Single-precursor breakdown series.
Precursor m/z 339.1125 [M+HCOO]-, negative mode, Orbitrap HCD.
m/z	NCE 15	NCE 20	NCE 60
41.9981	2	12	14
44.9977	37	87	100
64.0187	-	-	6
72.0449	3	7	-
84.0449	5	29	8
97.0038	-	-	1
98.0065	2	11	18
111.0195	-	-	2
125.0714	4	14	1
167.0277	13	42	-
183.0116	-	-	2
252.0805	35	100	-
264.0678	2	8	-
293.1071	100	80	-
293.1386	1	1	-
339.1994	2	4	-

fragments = 293.1071 C13H17N4O2S-; 167.0277 C7H7N2OS-; 125.0714 C6H9N2O-; 98.0065 C4H4NS-; 84.0449 C4H6NO-; 41.9981 CNO-
formula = C13H18N4O2S
smiles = CCc1onc(C)c1NC(=O)NC(C)c1ncc(C)s1
